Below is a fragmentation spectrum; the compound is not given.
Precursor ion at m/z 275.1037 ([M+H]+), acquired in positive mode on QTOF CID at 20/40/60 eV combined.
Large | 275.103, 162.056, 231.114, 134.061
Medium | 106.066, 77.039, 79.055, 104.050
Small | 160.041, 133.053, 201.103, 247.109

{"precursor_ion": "C14H15N2O4+", "fragments": "231.114 C13H15N2O2+; 162.056 C9H8NO2+; 134.061 C8H8NO+; 106.066 C7H8N+; 104.050 C7H6N+", "formula": "C14H14N2O4", "rdbe": "9", "name": "(2R)-1-{5-methylfuro[3,2-b]pyridine-2-carbonyl}pyrrolidine-2-carboxylic acid", "smiles": "Cc1ccc2oc(C(=O)N3CCCC3C(=O)O)cc2n1"}
